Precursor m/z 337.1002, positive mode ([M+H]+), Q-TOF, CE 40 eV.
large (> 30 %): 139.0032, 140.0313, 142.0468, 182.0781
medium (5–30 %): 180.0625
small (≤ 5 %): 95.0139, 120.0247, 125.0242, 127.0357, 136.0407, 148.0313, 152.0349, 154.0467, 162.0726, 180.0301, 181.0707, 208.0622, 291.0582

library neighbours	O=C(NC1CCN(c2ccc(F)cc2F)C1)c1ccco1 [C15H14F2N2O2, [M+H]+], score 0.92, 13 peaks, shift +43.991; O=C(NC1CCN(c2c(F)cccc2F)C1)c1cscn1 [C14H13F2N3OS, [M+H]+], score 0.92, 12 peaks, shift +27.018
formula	C16H14F2N2O4
groups	carboxylic acid; amide; aniline nitrogen; benzene ring; pyrrolidine; furan; aryl fluoride
name	5-{[1-(2,6-difluorophenyl)pyrrolidin-3-yl]carbamoyl}furan-2-carboxylic acid
smiles	O=C(O)c1ccc(C(=O)NC2CCN(c3c(F)cccc3F)C2)o1
